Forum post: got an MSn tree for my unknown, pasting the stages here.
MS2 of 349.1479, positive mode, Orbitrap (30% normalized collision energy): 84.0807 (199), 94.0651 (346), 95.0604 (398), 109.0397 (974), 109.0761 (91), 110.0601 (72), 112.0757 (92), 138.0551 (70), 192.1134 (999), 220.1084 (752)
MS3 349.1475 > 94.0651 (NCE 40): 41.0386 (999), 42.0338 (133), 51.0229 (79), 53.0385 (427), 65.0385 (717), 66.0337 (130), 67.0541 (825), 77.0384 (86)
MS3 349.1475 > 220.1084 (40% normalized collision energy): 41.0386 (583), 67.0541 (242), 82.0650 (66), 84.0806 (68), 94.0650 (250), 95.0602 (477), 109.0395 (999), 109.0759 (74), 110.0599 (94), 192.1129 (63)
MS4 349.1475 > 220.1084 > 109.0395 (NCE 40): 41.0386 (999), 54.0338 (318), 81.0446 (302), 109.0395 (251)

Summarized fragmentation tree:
C17H19F2N4O2+ -(C11H11F2N3O2)-> C6H8N+
C17H19F2N4O2+ -(C6H5F2N)-> C11H14N3O2+ -(C6H9NO)-> C5H5N2O+
Adduct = [M+H]+
Formula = C17H18F2N4O2
Smiles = c1(C2CCCN(C(=O)Nc3cc(F)ccc3F)C2)nc(C2CC2)no1
